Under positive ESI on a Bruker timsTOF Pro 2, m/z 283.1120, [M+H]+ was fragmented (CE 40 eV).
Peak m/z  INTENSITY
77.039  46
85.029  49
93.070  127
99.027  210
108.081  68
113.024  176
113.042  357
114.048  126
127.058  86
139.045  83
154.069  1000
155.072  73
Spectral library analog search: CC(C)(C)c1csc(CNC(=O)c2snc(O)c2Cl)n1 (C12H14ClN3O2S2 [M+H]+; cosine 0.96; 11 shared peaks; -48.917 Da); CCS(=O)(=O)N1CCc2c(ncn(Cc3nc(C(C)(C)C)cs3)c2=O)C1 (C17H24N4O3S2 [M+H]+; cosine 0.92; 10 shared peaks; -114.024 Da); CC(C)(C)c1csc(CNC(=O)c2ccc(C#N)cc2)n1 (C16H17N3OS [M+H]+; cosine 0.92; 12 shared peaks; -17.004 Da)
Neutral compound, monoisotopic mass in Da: 282.1038
Assigned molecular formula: C13H18N2O3S
Which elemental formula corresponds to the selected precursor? C13H19N2O3S+
Which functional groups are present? carboxylic acid; amide; thiazole
Which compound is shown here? 2-{[(4-tert-butyl-1,3-thiazol-2-yl)methyl]carbamoyl}cyclopropane-1-carboxylic acid
Please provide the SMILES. CC(C)(C)c1csc(CNC(=O)C2CC2C(=O)O)n1
